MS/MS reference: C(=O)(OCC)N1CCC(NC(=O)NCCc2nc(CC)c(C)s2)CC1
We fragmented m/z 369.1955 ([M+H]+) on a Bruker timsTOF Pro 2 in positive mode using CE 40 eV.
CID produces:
* 128.071 Th, 2 C6H10NO2+
* 139.045 Th, 2 C7H9NS+
* 141.061 Th, 7 C7H11NS+
* 142.069 Th, 19 C7H12NS+
* 154.069 Th, 57 C8H12NS+
* 156.066 Th, 3 C7H10NO3+
* 171.096 Th, 7 C8H15N2S+
* 197.075 Th, 100 C9H13N2OS+
* 199.072 Th, 5
CCS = 197.7
